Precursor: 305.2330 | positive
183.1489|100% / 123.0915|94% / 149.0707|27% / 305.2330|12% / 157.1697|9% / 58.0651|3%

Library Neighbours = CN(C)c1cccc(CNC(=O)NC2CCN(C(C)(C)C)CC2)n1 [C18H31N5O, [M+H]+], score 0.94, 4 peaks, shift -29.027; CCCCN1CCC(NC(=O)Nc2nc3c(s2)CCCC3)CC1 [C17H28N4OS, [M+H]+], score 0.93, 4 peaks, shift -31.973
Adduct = [M+H]+
Candidate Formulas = C17H36S2 (-0.4 ppm), C17H28N4O (-1.9 ppm), C10H25FN10 (+3.1 ppm); 4 CHNOPSFCl formulas within 5 ppm
Formula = C17H28N4O
Smiles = c1(CNC(=O)NC2CC(C)(C)NC(C)(C)C2)ncccc1C
Instrument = Orbitrap ID-X
Collision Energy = NCE 20%
